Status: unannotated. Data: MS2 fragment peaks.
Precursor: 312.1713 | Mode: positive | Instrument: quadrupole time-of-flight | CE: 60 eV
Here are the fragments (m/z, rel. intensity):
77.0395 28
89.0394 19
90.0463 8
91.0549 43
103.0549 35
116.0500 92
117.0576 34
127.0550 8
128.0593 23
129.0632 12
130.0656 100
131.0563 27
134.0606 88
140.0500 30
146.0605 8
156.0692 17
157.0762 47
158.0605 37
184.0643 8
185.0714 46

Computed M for [M+H]+: 312.1713 - 1.0073 = 311.1640
Neutral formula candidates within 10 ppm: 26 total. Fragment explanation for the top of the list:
C15H22FN3O3 -1.6 ppm, 67%
C18H21N3O2 +2.1 ppm, 94%
C13H22ClN7 +4.8 ppm, 77%
C11H18FN9O +7.0 ppm, 86%
Going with C18H21N3O2 here - most fragments fit it, +2.1 ppm off, RDBE 10.
Fragment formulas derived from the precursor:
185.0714 C11H9N2O+, loss of C7H13NO
157.0762 C10H9N2+, loss of C8H13NO2
134.0606 C8H8NO+, loss of C10H14N2O
117.0576 C8H7N+, loss of C10H15N2O2
116.0500 C8H6N+, loss of C10H16N2O2
103.0549 C8H7+, loss of C10H15N3O2
91.0549 C7H7+, loss of C11H15N3O2; benzyl/tropylium
Observed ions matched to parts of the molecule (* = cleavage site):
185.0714 *C(=O)c1ccccc1Cn1cccn1
157.0762 *c1ccccc1Cn1cccn1
134.0606 *CC1CC2CCC1N2C(*)=O
91.0549 *Cc1ccccc1*
It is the C18H21N3O2 compound drawn as O=C(c1ccccc1Cn1cccn1)N1C2CCC1C(CO)C2.
